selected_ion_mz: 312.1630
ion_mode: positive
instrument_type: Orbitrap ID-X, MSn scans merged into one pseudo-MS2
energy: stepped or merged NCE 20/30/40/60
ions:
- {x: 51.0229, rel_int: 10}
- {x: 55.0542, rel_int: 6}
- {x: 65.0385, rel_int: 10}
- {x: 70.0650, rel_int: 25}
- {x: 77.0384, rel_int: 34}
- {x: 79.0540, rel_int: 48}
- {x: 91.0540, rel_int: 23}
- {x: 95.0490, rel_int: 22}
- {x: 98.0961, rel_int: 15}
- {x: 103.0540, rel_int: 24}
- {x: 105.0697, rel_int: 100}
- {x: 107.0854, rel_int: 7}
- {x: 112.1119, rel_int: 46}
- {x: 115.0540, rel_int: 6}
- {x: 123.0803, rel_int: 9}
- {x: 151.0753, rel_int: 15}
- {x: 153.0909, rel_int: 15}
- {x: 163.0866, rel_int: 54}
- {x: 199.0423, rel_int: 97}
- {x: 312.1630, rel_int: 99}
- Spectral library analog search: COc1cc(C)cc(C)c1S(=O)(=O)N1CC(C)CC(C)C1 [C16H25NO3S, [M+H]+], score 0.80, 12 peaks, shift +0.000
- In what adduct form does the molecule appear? [M+H]+
- From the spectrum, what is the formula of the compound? C16H25NO3S
- Formula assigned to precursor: C16H26NO3S+
- Major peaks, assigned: 199.0423 C9H11O3S+, 112.1119 C7H14N+, 105.0697 C8H9+, 79.0540 C6H7+, 77.0384 C6H5+
- Key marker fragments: 77.0384 = phenyl
- Structural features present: methoxy, sulfonamide, benzene ring, piperidine
- Structure, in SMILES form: COc1c(C)cc(S(=O)(=O)N2CC(C)CC(C)C2)cc1C
